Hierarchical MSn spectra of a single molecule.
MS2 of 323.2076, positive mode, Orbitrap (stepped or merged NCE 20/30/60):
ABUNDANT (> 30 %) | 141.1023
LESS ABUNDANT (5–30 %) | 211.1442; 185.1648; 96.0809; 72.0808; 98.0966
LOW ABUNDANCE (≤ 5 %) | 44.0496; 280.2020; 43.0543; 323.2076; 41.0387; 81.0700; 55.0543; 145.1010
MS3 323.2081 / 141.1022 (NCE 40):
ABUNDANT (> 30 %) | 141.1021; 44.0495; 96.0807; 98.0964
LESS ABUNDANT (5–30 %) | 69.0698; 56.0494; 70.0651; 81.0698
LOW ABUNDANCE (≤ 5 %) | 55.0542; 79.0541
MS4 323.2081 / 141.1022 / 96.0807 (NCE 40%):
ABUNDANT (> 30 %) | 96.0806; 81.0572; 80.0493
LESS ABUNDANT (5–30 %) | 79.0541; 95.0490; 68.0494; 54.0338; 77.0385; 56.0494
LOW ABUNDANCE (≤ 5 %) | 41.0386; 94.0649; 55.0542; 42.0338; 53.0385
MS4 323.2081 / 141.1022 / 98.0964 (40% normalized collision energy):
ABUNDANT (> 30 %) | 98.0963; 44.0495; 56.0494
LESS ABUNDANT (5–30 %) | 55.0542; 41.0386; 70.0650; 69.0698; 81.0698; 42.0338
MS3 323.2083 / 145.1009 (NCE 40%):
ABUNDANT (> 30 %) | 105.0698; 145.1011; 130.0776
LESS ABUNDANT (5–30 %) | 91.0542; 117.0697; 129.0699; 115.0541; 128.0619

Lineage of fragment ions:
C16H27N4O3+, minus C9H14N2O2 gives C7H13N2O+, minus CH3NO gives C6H10N+
C16H27N4O3+, minus C9H14N2O2 gives C7H13N2O+, minus CHNO gives C6H12N+
1. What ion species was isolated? [M+H]+
2. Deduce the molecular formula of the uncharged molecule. C16H26N4O3
3. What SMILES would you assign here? CC(C)C(=O)NCC1CCCN(C(=O)Nc2c(C)noc2C)C1
